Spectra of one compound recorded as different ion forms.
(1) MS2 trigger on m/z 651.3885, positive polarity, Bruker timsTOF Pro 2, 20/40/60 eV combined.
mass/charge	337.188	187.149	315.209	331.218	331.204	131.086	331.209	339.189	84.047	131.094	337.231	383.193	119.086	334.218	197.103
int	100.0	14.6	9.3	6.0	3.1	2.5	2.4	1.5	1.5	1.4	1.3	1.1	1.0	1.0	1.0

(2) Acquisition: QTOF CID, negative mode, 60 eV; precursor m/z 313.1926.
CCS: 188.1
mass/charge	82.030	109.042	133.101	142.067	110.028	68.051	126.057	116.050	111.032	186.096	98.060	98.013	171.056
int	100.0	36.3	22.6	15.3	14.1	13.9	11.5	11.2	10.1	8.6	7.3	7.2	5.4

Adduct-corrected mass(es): 314.1996 from 651.3885 as [2M+Na]+, 314.1999 from 313.1926 as [M-H]-.
1. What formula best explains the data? C19H26N2O2
2. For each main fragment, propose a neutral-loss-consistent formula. from the [M-H]- precursor, 142.067 C10H8N-; 133.101 C10H13-; 109.042 C5H5N2O-; 82.030 C4H4NO-; 68.051 C4H6N-
3. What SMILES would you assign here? CC(C)Cc1ccc(C(NC(=O)C2CCC(=O)N2)C2CC2)cc1
